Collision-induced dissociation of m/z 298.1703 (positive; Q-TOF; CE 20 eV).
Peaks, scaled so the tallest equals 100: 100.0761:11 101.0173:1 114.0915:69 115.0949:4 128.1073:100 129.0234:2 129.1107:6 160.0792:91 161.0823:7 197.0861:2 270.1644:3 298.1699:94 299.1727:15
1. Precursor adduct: [M+H]+
2. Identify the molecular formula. C13H23N5OS
3. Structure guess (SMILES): C(CSc1nnnn1C1CCCC1)N1CCOC(C)C1
